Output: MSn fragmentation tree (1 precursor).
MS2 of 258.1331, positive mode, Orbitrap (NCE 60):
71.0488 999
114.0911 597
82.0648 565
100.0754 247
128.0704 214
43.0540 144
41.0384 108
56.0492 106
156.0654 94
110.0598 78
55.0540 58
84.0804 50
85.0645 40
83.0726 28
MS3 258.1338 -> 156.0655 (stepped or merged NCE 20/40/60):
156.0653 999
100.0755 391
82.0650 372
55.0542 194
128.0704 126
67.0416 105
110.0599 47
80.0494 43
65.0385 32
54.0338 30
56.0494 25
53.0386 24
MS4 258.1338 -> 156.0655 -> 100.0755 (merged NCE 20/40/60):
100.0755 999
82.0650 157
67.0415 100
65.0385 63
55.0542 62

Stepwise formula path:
C12H20NO5+ -(C5H10O2)-> C7H10NO3+ -(C2O2)-> C5H10NO+
Precursor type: [M+H]+. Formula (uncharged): C12H19NO5. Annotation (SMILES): C(=O)(O)C1(COC)CCCN1C(=O)C1CCCO1.
